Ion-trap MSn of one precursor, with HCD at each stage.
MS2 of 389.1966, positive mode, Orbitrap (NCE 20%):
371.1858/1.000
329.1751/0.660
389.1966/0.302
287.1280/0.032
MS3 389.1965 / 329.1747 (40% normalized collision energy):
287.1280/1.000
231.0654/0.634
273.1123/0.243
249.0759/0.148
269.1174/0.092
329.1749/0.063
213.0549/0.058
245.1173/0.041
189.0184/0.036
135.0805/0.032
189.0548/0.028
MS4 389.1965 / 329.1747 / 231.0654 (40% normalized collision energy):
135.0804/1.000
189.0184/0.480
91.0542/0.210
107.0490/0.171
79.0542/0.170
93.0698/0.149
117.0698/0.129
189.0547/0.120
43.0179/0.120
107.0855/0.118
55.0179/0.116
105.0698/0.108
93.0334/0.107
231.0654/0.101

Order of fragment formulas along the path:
C22H29O6+, minus C2H4O2 gives C20H25O4+, minus C7H14 gives C13H11O4+
adduct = [M+H]+
formula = C22H28O6
class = Benzopyrans / 1-benzopyrans
name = Calolongic acid
smiles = CCCC(CC(=O)O)c1c(O)c2c(c3c1OC(C)(C)C=C3)OC(C)C(C)C2=O
reported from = Calophyllum recedens, Calophyllum pinetorum, Calophyllum membranaceum, Calophyllum caledonicum and 1 more
